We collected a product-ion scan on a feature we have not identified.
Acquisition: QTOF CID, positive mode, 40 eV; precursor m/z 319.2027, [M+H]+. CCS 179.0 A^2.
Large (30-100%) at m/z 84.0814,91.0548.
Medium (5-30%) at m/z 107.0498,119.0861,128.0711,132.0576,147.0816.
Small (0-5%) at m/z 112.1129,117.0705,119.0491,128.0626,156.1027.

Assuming [M+H]+, subtracting the adduct gives 319.2027 - 1.0073 = 318.1954 Da for the neutral.
Candidate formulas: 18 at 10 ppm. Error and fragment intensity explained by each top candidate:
C18H26N2O3 +3.4 ppm, 100%
C12H27N6O2P +6.6 ppm, 90%
C13H24F2N6O -8.0 ppm, 81%
C11H23FN8O2 +8.2 ppm, 89%
With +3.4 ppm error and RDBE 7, C18H26N2O3 fits the fragments better than the alternatives.
Peak-by-peak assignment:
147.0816 C10H11O+, loss of C8H16N2O2
132.0576 C9H8O+, loss of C9H19N2O2
128.0711 C6H10NO2+, loss of C12H17NO
119.0861 C9H11+, loss of C9H16N2O3
107.0498 C7H7O+, loss of C11H20N2O2
91.0548 C7H7+, loss of C11H20N2O3; benzyl/tropylium
84.0814 C5H10N+, loss of C13H17NO3; tetrahydropyridinium (piperidine type)
Cleaved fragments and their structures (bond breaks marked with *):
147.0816 *Cc1ccccc1OCC=C
132.0576 *c1ccccc1OCC=C
128.0711 *OC1CCN(C(*)=O)CC1
91.0548 *Cc1ccccc1*
The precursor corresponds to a C18H26N2O3 species with structure C=CCOc1ccccc1CNC(=O)N1CCC(OCC)CC1.
